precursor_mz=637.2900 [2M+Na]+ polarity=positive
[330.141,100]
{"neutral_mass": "307.1508", "formula": "C13H20F3N3O2", "instrument": "Bruker timsTOF Pro 2", "collision_energy": "20/40/60 eV combined", "ccs": "227.7"}
